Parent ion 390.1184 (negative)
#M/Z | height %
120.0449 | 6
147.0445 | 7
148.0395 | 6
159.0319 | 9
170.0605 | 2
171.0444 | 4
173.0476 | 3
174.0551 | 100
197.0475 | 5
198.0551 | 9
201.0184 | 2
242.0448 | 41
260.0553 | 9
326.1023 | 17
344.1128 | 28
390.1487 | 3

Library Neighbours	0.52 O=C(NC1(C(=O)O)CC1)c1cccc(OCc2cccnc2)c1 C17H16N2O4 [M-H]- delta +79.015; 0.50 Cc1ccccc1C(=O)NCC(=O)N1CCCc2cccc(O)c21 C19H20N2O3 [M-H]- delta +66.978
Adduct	[M+HCOO]-
Neutral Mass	345.1212
Formula	C18H19NO6
Precursor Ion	C19H20NO8-
Fragments	344.1128 C18H18NO6-; 326.1023 C18H16NO5-; 260.0553 C13H10NO5-; 242.0448 C13H8NO4-; 198.0551 C12H8NO2-; 174.0551 C10H8NO2-; 159.0319 C9H5NO2-; 147.0445 C9H7O2-
Rdbe	10
Smiles	CC1=C(C(=O)OCC2CCCO2)C2(O)C(=O)c3ccccc3C2(O)N1
Instrument	Orbitrap ID-X
Collision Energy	stepped or merged NCE 20/30/60
